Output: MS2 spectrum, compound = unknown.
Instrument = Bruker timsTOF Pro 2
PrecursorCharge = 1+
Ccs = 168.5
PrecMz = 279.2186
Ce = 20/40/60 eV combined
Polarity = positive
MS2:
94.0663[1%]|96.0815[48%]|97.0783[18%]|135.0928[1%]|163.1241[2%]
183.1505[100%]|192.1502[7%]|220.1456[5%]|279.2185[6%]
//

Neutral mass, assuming [M+H]+: 279.2186 - 1.0073 = 278.2113 Da.
For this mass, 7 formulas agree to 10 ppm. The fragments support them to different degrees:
C12H27FN4O2 -1.7 ppm, 0%
C15H26N4O +2.4 ppm, 90%
C14H30O5 +7.2 ppm, 0%
C8H23FN10 +7.9 ppm, 34%
With C15H26N4O, the peak at m/z 183.1505 becomes C10H19N2O+; with C8H23FN10 it stays unassigned.
best_formula=C15H26N4O ppm_error=+2.4 rdbe=5
Given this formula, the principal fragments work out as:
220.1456 C12H18N3O+, loss of C3H9N
192.1502 C11H18N3+, loss of C4H9NO
183.1505 C10H19N2O+, loss of C5H8N2
97.0783 C5H9N2+, loss of C10H18N2O
96.0815 C6H10N+, loss of C9H17N3O
Bond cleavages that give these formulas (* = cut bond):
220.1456 *C(=O)CN1CCCCC1c1nccn1CC
192.1502 *CN1CCCCC1c1nccn1CC
183.1505 *C1CCCCN1CC(=O)NCCC
97.0783 *c1nccn1CC
Annotated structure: 2-[2-(1-ethyl-1H-imidazol-2-yl)piperidin-1-yl]-N-propylacetamide (C15H26N4O), CCCNC(=O)CN1CCCCC1c1nccn1CC
